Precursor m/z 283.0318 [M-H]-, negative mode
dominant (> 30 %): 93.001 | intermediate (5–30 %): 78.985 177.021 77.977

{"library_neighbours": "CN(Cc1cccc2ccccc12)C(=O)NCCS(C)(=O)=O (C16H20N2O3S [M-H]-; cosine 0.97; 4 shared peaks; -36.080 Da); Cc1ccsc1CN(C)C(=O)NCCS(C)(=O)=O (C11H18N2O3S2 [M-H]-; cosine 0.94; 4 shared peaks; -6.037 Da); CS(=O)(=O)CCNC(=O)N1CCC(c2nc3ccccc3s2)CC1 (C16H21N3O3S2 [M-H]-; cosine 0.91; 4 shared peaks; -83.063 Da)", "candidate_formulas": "C12H13ClN2O2S (+1.6 ppm), C8H14FN2O4PS (-1.8 ppm), C8H11F2N2O5P (+6.0 ppm), C12H10ClFN2O3 (+9.4 ppm); 53 CHNOPSFCl formulas within 10 ppm", "formula": "C12H13ClN2O2S", "fragments": "177.021 C9H6ClN2-; 93.001 C2H5O2S-; 78.985 CH3O2S-", "smiles": "O=S(C)(=O)CCNc1ccnc2ccc(Cl)cc12", "name": "6-chloro-N-(2-methanesulfonylethyl)quinolin-4-amine", "instrument": "Bruker timsTOF Pro 2", "collision_energy": "20 eV", "ccs": "171.4"}
